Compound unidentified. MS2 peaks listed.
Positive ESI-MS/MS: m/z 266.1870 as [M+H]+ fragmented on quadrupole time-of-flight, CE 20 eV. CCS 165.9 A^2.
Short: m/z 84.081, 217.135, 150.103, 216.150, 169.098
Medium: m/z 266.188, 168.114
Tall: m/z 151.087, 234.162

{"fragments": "234.162 C13H20N3O+, 168.114 C8H14N3O+, 151.087 C8H11N2O+", "formula": "C14H23N3O2", "rdbe": "5", "groups": "amide; methoxy; pyrazole", "smiles": "COCC1CCC1NC(=O)c1cc(C(C)(C)C)n[nH]1", "name": "3-tert-butyl-N-[(1R,2S)-2-(methoxymethyl)cyclobutyl]-1H-pyrazole-5-carboxamide"}
